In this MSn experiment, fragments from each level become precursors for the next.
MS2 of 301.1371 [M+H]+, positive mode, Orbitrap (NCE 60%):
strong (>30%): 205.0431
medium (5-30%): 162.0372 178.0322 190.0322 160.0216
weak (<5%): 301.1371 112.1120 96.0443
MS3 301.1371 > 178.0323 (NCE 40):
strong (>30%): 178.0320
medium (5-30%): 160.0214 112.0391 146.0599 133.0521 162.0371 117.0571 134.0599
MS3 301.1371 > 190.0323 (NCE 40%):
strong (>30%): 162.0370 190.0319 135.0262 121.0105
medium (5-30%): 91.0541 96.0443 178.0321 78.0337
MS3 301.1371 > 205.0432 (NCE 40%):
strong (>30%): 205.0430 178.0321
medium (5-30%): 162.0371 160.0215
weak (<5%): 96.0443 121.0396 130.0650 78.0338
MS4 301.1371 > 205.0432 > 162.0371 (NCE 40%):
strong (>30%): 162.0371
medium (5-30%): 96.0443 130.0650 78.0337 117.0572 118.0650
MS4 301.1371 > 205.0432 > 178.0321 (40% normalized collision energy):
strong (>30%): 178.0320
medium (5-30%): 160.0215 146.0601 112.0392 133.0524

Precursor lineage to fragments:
C17H21N2OS+ -(C7H13N)-> C10H8NOS+
C17H21N2OS+ -(C7H12)-> C10H9N2OS+ -(CHNO)-> C9H8NS+
C17H21N2OS+ -(C7H12)-> C10H9N2OS+ -(CHN)-> C9H8NOS+
Question: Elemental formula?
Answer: C17H20N2OS
Question: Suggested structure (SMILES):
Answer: C1(NC(=O)c2ccc(-c3ccsc3)nc2)CCCCCC1
